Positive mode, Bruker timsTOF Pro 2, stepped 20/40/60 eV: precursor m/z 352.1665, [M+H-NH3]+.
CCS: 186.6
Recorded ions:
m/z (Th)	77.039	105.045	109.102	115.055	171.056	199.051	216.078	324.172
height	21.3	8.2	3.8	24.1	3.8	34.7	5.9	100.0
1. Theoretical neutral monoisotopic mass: 368.1848
2. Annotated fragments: 324.172 C19H22N3O2+, 216.078 C11H10N3O2+, 199.051 C11H7N2O2+, 171.056 C10H7N2O+, 109.102 C8H13+, 105.045 C6H5N2+, 77.039 C6H5+
3. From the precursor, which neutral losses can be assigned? CO (carbon monoxide) to 324.172
4. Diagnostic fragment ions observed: 77.039 = phenyl
5. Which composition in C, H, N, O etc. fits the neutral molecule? C20H24N4O3
6. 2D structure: CC1(C)CCC(NC(=O)c2ccc(=O)n(-c3ccccc3)n2)(C(N)=O)CC1
7. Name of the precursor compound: N-(1-carbamoyl-4,4-dimethylcyclohexyl)-6-oxo-1-phenyl-1,6-dihydropyridazine-3-carboxamide
